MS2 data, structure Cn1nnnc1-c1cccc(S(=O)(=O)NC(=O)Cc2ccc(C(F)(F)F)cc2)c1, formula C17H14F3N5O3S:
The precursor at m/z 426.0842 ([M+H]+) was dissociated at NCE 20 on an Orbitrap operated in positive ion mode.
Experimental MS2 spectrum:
strong (>30%): 167.0302 [C9H5F2O+] 406.0768 [C17H14F2N5O3S+]
medium (5-30%): 79.0211 149.0709 197.0255 197.0392 198.0218 [C8H8NO3S+] 207.0335 [C8H7N4OS+] 240.0548 [C8H10N5O2S+] 241.0391 266.0338 [C9H8N5O3S+] 327.0433 345.0532 348.1075 378.0699 383.0662 426.0833 [C17H15F3N5O3S+]
